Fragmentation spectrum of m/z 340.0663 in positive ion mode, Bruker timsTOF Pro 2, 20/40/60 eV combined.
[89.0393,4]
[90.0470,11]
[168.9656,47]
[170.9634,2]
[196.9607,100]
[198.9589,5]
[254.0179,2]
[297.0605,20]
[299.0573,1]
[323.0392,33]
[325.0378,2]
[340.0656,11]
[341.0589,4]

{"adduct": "[M+H]+", "neutral_mass": "339.0582", "formula": "C14H18BrN3O2", "fragments": "323.0392 C14H16BrN2O2+, 297.0605 C13H18BrN2O+, 196.9607 C8H6BrO+, 168.9656 C7H6Br+, 90.0470 C7H6+, 89.0393 C7H5+", "smiles": "Cc1cc(Br)cc(C(=O)N2CCCN(C(N)=O)CC2)c1"}
